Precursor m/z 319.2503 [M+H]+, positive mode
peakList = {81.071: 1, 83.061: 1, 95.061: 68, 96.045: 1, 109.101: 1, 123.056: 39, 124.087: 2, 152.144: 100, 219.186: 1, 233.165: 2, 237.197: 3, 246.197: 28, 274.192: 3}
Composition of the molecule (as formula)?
C18H30N4O
What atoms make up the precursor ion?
C18H31N4O+
Output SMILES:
CN(C)C(C(=O)N1CCC(C2CCCC2)CC1)c1cncn1C
MS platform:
Bruker timsTOF Pro 2
Which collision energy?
40 eV
Collision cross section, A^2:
184.1
